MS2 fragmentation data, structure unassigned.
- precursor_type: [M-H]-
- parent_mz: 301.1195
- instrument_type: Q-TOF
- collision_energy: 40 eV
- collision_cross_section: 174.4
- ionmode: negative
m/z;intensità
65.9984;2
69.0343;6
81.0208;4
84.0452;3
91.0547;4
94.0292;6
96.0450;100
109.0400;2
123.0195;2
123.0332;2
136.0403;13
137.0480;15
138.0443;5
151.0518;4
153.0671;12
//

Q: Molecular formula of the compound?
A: C16H18N2O4
Q: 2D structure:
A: Cc1noc(C)c1C(=O)N(CCc1ccccc1)CC(=O)O
